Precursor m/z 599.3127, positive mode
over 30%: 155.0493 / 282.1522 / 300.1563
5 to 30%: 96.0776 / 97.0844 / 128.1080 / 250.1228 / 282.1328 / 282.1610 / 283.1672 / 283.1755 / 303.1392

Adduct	[2M+H]+
Formula	C18H21NO3
Fragments	250.1228 C17H16NO+; 155.0493 C11H7O+; 128.1080 C7H14NO+
Smiles	COCC1(O)CCN(C(=O)c2ccc3ccccc3c2)CC1
Instrument	Bruker timsTOF Pro 2
Collision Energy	40 eV
Ccs	249.5
